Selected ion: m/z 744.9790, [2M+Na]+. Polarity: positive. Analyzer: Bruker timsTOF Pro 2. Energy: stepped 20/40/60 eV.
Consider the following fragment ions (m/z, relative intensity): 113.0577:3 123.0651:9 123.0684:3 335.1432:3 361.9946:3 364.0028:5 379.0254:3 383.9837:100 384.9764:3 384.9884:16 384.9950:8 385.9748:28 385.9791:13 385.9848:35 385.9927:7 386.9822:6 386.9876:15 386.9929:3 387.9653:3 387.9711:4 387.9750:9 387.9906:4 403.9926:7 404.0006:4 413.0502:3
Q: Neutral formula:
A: C14H13Cl2NO4S
Q: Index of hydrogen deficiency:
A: 8
Q: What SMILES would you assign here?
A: COc1ccc(NS(=O)(=O)c2cc(Cl)c(OC)cc2Cl)cc1
